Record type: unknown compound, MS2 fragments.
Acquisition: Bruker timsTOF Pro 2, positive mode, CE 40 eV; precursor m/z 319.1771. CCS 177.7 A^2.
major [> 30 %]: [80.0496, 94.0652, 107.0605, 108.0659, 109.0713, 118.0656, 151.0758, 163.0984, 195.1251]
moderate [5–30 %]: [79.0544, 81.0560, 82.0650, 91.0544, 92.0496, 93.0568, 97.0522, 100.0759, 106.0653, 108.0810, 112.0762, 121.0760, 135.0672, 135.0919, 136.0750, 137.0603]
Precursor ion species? [M+H]+. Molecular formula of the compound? C16H22N4O3. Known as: 4-[(3S,4S)-4-methoxy-1-[2-(3-methoxyphenoxy)ethyl]pyrrolidin-3-yl]-1H-1,2,3-triazole. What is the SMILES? COc1cccc(OCCN2CC(OC)C(c3c[nH]nn3)C2)c1.
